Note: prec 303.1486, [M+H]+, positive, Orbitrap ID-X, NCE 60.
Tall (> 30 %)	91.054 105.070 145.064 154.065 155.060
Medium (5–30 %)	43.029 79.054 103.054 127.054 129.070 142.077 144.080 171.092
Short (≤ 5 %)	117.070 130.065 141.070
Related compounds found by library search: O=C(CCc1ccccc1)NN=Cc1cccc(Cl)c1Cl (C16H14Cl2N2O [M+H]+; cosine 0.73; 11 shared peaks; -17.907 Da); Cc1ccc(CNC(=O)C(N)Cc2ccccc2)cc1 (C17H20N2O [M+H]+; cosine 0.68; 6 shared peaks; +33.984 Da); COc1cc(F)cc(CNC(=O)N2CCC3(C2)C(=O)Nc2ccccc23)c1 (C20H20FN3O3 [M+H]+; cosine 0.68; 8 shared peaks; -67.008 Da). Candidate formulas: C12H22N4O3S (+0.2 ppm), C11H24ClFN2O4 (+1.5 ppm), C20H18N2O (-2.0 ppm), C12H20ClFN6 (-2.9 ppm); 15 CHNOPSFCl formulas within 5 ppm. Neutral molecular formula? C20H18N2O. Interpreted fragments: 171.092 C11H11N2+, 155.060 C10H7N2+, 154.065 C11H8N+, 127.054 C10H7+, 105.070 C8H9+, 103.054 C8H7+, 91.054 C7H7+, 43.029 CH3N2+. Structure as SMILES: O=C(CCc1ccccc1)NN=Cc1cccc2ccccc12.
